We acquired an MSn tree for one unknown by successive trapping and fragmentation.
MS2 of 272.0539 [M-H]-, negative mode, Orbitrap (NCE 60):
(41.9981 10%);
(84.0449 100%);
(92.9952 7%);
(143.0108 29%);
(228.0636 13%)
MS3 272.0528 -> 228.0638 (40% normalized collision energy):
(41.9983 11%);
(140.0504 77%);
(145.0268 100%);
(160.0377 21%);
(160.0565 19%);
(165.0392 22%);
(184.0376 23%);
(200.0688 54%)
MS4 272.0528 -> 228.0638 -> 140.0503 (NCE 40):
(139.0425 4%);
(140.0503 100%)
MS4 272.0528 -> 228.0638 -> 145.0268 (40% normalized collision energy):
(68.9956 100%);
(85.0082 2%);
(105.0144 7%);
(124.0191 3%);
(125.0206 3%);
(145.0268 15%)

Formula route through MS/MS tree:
C12H9F3NO3- -(CO2)-> C11H9F3NO- -(CH3F3O)-> C10H6N-
C12H9F3NO3- -(CO2)-> C11H9F3NO- -(C4H5NO)-> C7H4F3-
formula	C12H10F3NO3
smiles	O=C(O)c1cc(N2CCCC2=O)cc(C(F)(F)F)c1
